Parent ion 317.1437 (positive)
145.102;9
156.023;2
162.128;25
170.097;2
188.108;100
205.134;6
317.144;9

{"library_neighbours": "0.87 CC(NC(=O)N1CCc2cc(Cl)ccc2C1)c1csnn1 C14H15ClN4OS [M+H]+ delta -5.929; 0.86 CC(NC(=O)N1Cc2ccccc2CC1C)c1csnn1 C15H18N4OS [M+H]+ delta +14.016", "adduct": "[M+H]+", "formula": "C16H20N4OS", "groups": "urea, benzene ring", "smiles": "Cc1cc(C)c2c(c1)CN(C(=O)NC(C)c1csnn1)CC2", "name": "5,7-dimethyl-N-[1-(1,2,3-thiadiazol-4-yl)ethyl]-1,2,3,4-tetrahydroisoquinoline-2-carboxamide", "instrument": "Bruker timsTOF Pro 2", "collision_energy": "20 eV", "ccs": "178.0"}
